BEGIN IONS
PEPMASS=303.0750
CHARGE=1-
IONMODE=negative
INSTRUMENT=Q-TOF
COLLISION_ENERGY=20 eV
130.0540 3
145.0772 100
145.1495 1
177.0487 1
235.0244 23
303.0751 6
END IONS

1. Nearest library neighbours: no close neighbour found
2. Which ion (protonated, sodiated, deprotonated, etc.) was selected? [M-H]-
3. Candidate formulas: C11H17FN4OS2 (-1.7 ppm), C14H16N4S2 (+2.1 ppm), C13H13ClN6O (-5.5 ppm), C11H14F2N4O2S (+5.7 ppm), C14H19ClFO2P (+9.1 ppm); 63 CHNOPSFCl formulas within 10 ppm
4. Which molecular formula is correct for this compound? C14H16N4S2
5. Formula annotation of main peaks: 235.0244 C10H9N3S2-
6. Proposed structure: CCc1ccc(Nc2nnc(SCCCC#N)s2)cc1
